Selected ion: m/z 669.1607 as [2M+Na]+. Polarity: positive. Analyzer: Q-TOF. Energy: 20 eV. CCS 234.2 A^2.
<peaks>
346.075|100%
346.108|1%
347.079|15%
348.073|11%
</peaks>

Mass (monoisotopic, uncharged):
323.0859
What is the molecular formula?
C15H18ClN3OS
Any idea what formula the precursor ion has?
C30H36Cl2N6NaO2S2+
